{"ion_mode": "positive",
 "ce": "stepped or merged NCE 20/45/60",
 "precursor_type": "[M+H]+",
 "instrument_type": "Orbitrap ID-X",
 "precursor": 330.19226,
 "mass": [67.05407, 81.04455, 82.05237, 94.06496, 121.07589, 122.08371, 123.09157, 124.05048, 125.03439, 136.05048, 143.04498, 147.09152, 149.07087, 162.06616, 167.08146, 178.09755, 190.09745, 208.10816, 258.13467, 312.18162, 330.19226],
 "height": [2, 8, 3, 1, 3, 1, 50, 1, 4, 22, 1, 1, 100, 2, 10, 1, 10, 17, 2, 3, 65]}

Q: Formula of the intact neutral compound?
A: C17H23N5O2
Q: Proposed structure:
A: O=C(Nc1cc(C2CCCOC2)nn1C)c1cnc2n1CCCC2
